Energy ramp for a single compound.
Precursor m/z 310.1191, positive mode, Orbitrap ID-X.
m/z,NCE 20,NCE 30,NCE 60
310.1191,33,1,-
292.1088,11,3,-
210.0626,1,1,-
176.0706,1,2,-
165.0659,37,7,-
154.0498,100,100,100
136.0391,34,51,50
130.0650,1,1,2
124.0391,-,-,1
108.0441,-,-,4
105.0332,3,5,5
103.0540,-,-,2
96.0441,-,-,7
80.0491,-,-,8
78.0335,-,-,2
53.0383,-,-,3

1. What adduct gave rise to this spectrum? [M+H]+
2. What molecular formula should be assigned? C17H15N3O3
3. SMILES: Cn1cccc(C(=O)NCc2cc(-c3ccccc3)on2)c1=O
